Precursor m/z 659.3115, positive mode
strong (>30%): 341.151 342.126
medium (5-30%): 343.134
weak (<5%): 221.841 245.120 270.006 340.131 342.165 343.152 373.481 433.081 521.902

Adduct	[2M+Na]+
Formula	C14H26N2O4S
Precursor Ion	C28H52N4NaO8S2+
Fragments	341.151 C14H26N2NaO4S+
Smiles	CCC(=O)N1CCCN(S(=O)(=O)CC2CCOCC2)CC1
Instrument	Bruker timsTOF Pro 2
Collision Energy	40 eV
Ccs	237.3
